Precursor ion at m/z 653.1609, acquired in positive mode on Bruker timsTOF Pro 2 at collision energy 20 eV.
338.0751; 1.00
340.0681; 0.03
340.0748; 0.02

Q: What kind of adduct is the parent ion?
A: [2M+Na]+
Q: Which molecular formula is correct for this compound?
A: C13H15F2N3O2S
